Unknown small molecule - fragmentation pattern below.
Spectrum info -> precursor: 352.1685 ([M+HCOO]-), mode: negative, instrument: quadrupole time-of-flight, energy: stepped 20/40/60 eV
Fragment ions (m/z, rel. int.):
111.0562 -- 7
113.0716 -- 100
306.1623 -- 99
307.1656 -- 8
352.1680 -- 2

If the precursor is [M+HCOO]-, then M = 352.1685 - 44.9982 = 307.1703 Da.
Exam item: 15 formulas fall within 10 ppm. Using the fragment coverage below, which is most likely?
C16H22FN3O2 +2.3 ppm, 100%
C19H21N3O +6.0 ppm, 100%
C11H20F3N7 -9.5 ppm, 100%
Coverage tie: C16H22FN3O2 and C19H21N3O. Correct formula C16H22FN3O2, mass error +2.3 ppm, RDBE 7.
Consistent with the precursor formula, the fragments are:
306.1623 C16H21FN3O2-, loss of formic acid from the adduct (CH2O2)
113.0716 C5H9N2O-, loss of C12H14FNO3
111.0562 C5H7N2O-, loss of C12H16FNO3
Answer: C16H22FN3O2, c1cc(F)ccc1C(C)(C)CNC(=O)NCC(=O)NC1CC1
